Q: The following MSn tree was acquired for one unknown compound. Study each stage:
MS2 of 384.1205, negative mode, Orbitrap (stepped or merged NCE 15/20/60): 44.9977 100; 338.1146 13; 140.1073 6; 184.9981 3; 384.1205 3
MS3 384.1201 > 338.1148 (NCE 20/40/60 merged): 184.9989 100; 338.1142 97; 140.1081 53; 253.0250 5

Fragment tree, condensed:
C17H20F2N3O3S- -(CH2O2)-> C16H18F2N3OS-
Question: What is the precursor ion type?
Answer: [M+HCOO]-
Question: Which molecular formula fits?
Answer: C16H19F2N3OS
Question: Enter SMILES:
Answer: CC(C)(C)NC(=O)C1CCN(c2nc3c(F)cc(F)cc3s2)C1
Question: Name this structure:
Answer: N-tert-butyl-1-(4,6-difluoro-1,3-benzothiazol-2-yl)pyrrolidine-3-carboxamide
